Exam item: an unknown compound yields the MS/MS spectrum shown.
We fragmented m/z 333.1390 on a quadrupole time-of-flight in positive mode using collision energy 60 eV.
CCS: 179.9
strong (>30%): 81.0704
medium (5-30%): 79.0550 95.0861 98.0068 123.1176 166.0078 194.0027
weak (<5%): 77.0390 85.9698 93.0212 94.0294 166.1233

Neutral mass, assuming [M+H]+: 333.1390 - 1.0073 = 332.1317 Da.
A 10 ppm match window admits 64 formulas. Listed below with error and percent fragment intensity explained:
C13H21FN4O3S -0.3 ppm, 100%
C9H20N10S2 +1.0 ppm, 99%
C14H25N2O3PS -1.9 ppm, 100%
C15H25ClN2O2S -2.4 ppm, 100%
C16H20N4O2S +3.1 ppm, 100%
Fragment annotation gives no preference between C16H20N4O2S and C13H21FN4O3S; C16H20N4O2S is the formula (+3.1 ppm, RDBE 9).
Interpretation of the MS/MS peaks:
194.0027 C7H4N3O2S+, loss of C9H17N
166.0078 C6H4N3OS+, loss of C10H17NO
123.1176 C9H15+, loss of C7H6N4O2S
95.0861 C7H11+, loss of C9H10N4O2S
81.0704 C6H9+, loss of C10H12N4O2S
79.0550 C6H7+, loss of C10H14N4O2S
77.0390 C6H5+, loss of C10H16N4O2S
Cleaved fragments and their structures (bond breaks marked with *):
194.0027 *C(=O)Nc1nnc(-c2ccco2)s1
166.0078 *Nc1nnc(-c2ccco2)s1
123.1176 *C(C)CC1CCCCC1*
95.0861 *CC1CCCCC1*
Identified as CC1CC2CCCCC2N1C(=O)Nc1nnc(-c2ccco2)s1 (molecular formula C16H20N4O2S).
